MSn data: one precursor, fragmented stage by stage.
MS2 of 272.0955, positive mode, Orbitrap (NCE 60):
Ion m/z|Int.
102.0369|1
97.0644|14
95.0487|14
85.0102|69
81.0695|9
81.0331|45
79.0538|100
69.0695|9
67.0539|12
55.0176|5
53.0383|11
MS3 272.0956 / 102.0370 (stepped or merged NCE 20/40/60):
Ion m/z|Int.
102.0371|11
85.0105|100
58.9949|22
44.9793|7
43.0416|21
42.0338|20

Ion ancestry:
C12H18NO4S+, minus C8H10O4 gives C4H8NS+
Q: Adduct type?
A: [M+H]+
Q: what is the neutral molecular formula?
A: C12H17NO4S
Q: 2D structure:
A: O=C(O)C1CC(NC(=O)C2CC3CCC2O3)CS1
